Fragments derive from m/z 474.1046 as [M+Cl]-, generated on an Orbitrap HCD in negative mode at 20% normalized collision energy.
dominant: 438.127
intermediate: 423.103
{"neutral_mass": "439.1354", "candidate_formulas": "C10H27ClFN9O3S2 (+0.3 ppm), C26H21N3O2S (-0.6 ppm), C12H27FN3O11P (-3.5 ppm); 123 CHNOPSFCl formulas within 5 ppm", "formula": "C26H21N3O2S", "smiles": "c1cc([S+](C)[O-])ccc1-c1nc(-c2ccc3cc(OC)ccc3c2)c(-c2ccncc2)[nH]1"}
